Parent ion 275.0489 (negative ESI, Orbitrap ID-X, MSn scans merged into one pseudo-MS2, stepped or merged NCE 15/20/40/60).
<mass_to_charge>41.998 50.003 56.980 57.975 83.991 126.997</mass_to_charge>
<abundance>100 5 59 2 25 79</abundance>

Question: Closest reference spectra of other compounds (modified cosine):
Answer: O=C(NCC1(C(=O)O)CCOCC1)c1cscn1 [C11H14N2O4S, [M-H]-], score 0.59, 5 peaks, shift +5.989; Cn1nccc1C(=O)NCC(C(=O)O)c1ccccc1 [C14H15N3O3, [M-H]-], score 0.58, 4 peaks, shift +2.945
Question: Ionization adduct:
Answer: [M-H]-
Question: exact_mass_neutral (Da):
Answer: 276.0569
Question: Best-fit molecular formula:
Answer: C13H12N2O3S
Question: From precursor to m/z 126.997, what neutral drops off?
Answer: C9H8O2
Question: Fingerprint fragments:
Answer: 41.998 = cyanate
Question: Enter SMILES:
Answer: O=C(NCC(C(=O)O)c1ccccc1)c1cscn1
